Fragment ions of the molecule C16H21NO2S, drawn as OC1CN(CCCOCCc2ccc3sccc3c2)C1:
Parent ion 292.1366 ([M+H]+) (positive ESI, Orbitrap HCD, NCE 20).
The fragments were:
> 30 %: 292.1370
5–30 %: 161.0421 114.0914
